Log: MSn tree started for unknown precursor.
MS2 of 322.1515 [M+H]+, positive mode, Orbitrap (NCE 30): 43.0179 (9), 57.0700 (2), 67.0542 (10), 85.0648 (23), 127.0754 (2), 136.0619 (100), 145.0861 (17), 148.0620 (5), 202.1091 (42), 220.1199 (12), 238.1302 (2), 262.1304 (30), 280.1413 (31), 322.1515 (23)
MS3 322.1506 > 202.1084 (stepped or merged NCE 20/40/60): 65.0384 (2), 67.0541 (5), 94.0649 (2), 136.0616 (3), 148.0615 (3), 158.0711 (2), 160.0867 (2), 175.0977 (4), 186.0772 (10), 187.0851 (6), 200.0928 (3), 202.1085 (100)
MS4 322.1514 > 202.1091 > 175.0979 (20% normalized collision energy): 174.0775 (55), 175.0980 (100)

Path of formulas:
C14H20N5O4+ -(C4H8O4)-> C10H12N5+ -(CHN)-> C9H11N4+
FORMULA: C14H19N5O4
SMILES: O(CC(CCn1cnc2cnc(N)nc21)COC(C)=O)C(C)=O
NAME: famciclovir
